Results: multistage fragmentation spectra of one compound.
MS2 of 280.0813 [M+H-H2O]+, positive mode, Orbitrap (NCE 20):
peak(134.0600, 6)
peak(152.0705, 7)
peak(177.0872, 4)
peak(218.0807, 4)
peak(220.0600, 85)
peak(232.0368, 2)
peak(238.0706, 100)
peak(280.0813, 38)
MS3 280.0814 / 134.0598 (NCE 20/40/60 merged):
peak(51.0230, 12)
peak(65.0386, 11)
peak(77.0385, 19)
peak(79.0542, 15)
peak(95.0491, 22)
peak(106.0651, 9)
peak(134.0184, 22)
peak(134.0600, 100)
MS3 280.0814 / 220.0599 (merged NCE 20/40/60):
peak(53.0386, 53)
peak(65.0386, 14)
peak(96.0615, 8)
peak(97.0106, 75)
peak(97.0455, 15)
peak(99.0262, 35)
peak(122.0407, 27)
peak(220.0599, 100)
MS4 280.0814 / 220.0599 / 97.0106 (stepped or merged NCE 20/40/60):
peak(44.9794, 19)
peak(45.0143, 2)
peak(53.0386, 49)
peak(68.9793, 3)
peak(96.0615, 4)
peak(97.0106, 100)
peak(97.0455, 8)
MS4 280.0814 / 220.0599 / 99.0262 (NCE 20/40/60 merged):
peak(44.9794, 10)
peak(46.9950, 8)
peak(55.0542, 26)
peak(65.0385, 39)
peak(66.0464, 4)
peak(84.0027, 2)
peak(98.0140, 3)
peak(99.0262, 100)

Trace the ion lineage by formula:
C12H15BNO4S+, minus C4H7BO3S gives C8H8NO+
C12H15BNO4S+, minus C2H4O2 gives C10H11BNO2S+, minus C5H6BNO2 gives C5H5S+
C12H15BNO4S+, minus C2H4O2 gives C10H11BNO2S+, minus C5H4BNO2 gives C5H7S+
1. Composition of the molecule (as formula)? C12H16BNO5S
2. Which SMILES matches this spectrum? O=C(O)CC1CCC(NC(=O)Cc2cccs2)B(O)O1
3. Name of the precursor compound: Vaborbactam
